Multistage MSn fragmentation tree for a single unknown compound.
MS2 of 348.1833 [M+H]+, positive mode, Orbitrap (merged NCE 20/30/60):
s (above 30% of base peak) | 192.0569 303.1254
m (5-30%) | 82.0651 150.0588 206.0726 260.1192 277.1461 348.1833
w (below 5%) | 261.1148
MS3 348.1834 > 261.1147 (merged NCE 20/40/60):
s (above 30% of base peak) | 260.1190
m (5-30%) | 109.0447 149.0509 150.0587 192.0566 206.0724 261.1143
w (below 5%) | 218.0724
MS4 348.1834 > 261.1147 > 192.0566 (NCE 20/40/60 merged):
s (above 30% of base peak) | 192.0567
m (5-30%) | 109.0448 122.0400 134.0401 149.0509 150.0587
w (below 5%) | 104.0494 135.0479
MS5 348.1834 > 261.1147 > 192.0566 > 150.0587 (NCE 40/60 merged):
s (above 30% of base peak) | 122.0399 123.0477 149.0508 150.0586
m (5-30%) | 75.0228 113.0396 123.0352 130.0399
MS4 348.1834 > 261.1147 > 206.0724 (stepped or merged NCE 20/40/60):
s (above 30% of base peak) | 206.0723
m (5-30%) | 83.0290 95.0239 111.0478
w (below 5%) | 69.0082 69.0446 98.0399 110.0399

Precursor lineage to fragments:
C17H23FN5O2+ -(C4H9NO)-> C13H14FN4O+ -(C4H7N)-> C9H7FN3O+ -(CNO)-> C8H7FN2+
C17H23FN5O2+ -(C4H9NO)-> C13H14FN4O+ -(C3H5N)-> C10H9FN3O+
Q: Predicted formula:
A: C17H22FN5O2
Q: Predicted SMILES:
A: CCNC(=O)N1CCC(Cc2n[nH]c(=O)n2-c2ccccc2F)CC1
